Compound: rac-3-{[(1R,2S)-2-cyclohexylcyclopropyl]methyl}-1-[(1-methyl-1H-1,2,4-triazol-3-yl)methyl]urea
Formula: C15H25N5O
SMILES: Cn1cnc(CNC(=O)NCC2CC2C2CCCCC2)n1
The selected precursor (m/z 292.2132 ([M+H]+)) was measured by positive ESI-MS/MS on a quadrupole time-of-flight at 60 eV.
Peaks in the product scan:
69.0453 7 C3H5N2+
79.0547 4 C6H7+
81.0703 4 C6H9+
95.0860 6 C7H11+
96.0561 100 C4H6N3+
113.0828 3 C4H9N4+
